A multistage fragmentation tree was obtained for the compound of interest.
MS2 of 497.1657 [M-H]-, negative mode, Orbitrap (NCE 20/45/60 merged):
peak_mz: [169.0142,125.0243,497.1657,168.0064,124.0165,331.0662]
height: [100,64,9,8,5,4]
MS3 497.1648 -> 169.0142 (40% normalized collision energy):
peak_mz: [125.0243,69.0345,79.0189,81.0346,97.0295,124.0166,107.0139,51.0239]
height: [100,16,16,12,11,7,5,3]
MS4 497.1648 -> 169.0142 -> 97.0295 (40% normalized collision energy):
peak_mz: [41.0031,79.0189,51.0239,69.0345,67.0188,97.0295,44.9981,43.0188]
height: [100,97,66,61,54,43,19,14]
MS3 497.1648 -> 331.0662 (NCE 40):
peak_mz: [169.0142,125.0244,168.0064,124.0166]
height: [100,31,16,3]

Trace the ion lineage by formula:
C23H29O12- -(C16H24O7)-> C7H5O5- -(C2O3)-> C5H5O2-
C23H29O12- -(C10H14O2)-> C13H15O10-
{"formula": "C23H30O12", "class": "Phenylpropanoids and polyketides > Tannins > Hydrolyzable tannins", "smiles": "CC(C)(O)C1CC=C(C(=O)OCC2OC(Oc3cc(C(=O)O)cc(O)c3O)C(O)C(O)C2O)CC1", "name": "cypellocarpin A", "reported_from": "Eucalyptus globulus, Eucalyptus cypellocarpa, Eucalyptus camaldulensis"}
